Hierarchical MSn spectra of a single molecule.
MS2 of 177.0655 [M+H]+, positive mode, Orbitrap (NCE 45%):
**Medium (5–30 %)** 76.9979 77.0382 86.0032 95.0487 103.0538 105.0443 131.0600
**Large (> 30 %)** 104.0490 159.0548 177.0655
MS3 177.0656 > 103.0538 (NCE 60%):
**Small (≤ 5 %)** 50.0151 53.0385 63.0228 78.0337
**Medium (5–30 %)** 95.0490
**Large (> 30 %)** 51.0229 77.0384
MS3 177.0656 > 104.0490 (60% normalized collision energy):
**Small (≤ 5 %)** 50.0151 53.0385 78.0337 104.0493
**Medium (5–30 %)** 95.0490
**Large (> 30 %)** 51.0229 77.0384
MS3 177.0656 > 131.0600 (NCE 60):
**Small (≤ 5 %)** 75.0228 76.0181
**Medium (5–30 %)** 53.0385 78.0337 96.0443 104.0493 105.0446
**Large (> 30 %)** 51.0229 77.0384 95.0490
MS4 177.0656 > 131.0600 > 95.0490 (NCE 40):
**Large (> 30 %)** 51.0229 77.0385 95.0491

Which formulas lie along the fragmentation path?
C9H9N2O2+ -(CH2O2)-> C8H7N2+
Chemical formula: C9H8N2O2. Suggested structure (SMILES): Cc1ccc2[nH]nc(C(=O)O)c2c1. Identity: 5-methyl-1h-indazole-3-carboxylic acid.
